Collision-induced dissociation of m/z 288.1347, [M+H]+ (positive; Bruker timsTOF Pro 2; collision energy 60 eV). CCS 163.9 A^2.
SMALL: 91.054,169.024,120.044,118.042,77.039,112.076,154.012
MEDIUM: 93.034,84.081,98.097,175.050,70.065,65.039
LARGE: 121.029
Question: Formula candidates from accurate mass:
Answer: C15H17N3O3 (+1.5 ppm), C9H23Cl2N5O (-1.9 ppm), C10H23FNO5P (-8.2 ppm); 28 CHNOPSFCl formulas within 10 ppm
Question: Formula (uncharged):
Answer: C15H17N3O3
Question: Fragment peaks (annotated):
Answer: 98.097 C6H12N+; 93.034 C6H5O+; 84.081 C5H10N+
Question: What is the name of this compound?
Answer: 2-[2-(1,3,4-oxadiazol-2-yl)phenoxy]-1-(piperidin-1-yl)ethan-1-one
Question: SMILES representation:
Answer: O=C(COc1ccccc1-c1nnco1)N1CCCCC1
